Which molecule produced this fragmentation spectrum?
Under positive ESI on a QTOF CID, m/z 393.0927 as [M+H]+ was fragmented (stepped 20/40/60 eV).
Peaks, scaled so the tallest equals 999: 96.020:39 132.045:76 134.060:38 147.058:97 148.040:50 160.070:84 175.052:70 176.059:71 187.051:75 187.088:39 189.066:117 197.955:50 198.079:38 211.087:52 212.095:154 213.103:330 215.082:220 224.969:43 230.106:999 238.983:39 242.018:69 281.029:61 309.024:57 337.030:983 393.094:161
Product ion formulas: 337.030 C13H14BrN4O2+, 242.018 C10H13BrNO+, 197.955 C7H5BrNO+. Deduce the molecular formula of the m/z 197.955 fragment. C7H5BrNO+. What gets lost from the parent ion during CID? C4H8 (butene) to 337.030. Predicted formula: C17H21BrN4O2. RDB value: 9. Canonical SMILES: CC1(C)CN(C(=O)c2cn(C(C)(C)C)nn2)c2ccc(Br)cc2O1.
